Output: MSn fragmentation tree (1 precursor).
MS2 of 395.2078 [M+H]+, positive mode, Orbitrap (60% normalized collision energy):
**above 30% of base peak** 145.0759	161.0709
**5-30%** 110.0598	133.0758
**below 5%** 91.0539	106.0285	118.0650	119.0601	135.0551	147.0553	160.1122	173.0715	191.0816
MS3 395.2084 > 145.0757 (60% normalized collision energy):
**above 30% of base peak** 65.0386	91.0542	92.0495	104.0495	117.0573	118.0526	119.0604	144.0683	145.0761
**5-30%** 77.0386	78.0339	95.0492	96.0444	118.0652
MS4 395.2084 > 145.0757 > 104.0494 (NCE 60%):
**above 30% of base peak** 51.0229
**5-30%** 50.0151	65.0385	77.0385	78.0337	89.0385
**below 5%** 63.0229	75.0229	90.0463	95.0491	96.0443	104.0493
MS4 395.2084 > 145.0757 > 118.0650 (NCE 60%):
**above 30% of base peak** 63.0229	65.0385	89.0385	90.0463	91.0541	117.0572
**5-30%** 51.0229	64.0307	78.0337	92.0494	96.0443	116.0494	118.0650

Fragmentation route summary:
C22H27N4O3+ -(C13H18N2O3)-> C9H9N2+ -(C2H3N)-> C7H6N+
C22H27N4O3+ -(C13H18N2O3)-> C9H9N2+ -(CHN)-> C8H8N+
Neutral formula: C22H26N4O3
Please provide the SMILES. Cc1ccc(N2CCCC(NC(=O)c3cccnc3N3CCOCC3)C2=O)cc1
